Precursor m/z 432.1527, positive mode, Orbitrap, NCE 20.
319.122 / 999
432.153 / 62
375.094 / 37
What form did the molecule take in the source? [M+H]+. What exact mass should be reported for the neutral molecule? 431.1450. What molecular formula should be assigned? C20H25N5O2S2. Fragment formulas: 375.094 C17H19N4O2S2+; 319.122 C15H19N4O2S+. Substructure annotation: amide, thioether, piperidine, thiophene. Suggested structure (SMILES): O=C(CSc1ccc(N2CCCC(C(=O)NC3CC3)C2)nn1)NCc1cccs1. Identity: N-CYCLOPROPYL-1-{6-[({[(THIOPHEN-2-YL)METHYL]CARBAMOYL}METHYL)SULFANYL]PYRIDAZIN-3-YL}PIPERIDINE-3-CARBOXAMIDE.
